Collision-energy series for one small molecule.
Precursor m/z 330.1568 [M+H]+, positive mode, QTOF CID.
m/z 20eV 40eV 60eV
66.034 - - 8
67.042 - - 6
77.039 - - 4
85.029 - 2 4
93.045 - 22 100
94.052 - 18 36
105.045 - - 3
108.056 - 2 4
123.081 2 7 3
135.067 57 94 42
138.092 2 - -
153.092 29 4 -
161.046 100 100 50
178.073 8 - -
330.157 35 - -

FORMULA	C16H19N5O3
SMILES	CCc1ccc(C(COC)NC(=O)Nc2nnc3ccccn23)o1
NAME	3-[1-(5-ethylfuran-2-yl)-2-methoxyethyl]-1-{[1,2,4]triazolo[4,3-a]pyridin-3-yl}urea
